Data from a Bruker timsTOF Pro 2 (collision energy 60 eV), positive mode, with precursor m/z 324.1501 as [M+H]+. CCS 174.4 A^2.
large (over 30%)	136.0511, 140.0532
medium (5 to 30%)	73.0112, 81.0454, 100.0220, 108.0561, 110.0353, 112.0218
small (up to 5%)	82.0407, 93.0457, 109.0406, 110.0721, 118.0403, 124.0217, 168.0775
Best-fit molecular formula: C14H21N5O2S. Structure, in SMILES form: COCCn1ccc(NC(=O)NC(C)(C)c2nc(C)cs2)n1.
